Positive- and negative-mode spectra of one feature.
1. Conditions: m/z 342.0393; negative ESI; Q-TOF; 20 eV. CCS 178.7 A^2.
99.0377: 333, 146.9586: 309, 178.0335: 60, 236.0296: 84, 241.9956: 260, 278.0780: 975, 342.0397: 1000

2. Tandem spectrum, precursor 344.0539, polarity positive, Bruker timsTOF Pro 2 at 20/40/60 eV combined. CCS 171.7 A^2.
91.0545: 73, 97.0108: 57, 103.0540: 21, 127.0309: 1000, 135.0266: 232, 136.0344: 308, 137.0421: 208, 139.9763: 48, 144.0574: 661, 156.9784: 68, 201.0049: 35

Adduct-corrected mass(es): 343.0466 from 342.0393 as [M-H]-, 343.0466 from 344.0539 as [M+H]+.
Assigned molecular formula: C13H14FN3O3S2
For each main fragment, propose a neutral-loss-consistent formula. from the [M+H]+ precursor, 144.0574 C5H7FN3O+, 137.0421 C8H9S+, 135.0266 C8H7S+, 127.0309 C5H4FN2O+, 97.0108 C5H5S+
Molecular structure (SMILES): Cc1[nH]nc(C(=O)NC2CC(C)S(=O)(=O)c3sccc32)c1F
